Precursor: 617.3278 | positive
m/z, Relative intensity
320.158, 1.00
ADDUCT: [2M+Na]+
FORMULA: C14H23N3O4
INSTRUMENT: Bruker timsTOF Pro 2
COLLISION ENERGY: stepped 20/40/60 eV
CCS: 243.1
